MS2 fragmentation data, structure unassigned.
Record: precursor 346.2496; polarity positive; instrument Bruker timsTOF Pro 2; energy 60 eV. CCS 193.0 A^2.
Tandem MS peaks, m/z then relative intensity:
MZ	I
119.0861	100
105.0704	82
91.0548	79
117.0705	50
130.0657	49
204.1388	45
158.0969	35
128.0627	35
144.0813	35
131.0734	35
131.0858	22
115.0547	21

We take [M+H]+, so the intact neutral weighs 346.2496 - 1.0073 = 345.2423 Da.
Mass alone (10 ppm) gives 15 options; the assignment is C20H31N3O2, error +2.0 ppm, RDBE 7.
Fragment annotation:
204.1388 C13H18NO+, loss of C7H14N2O
158.0969 C11H12N+, loss of C9H20N2O2
144.0813 C10H10N+, loss of C10H22N2O2
130.0657 C9H8N+, loss of C11H24N2O2
128.0627 C10H8+, loss of C10H24N3O2
119.0861 C9H11+, loss of C11H21N3O2
117.0705 C9H9+, loss of C11H23N3O2
105.0704 C8H9+, loss of C12H23N3O2
91.0548 C7H7+, loss of C13H25N3O2; benzyl/tropylium
Possible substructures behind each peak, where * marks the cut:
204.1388 *C(CN1CCOCC1)c1ccc(C)cc1
144.0813 *CNC(C*)c1ccc(C)cc1
119.0861 *CC(*)c1ccc(C)cc1
117.0705 *CC(*)c1ccc(C)cc1
Best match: N-cyclopentyl-2-{[1-(4-methylphenyl)-2-(morpholin-4-yl)ethyl]amino}acetamide (C20H31N3O2), SMILES Cc1ccc(C(CN2CCOCC2)NCC(=O)NC2CCCC2)cc1
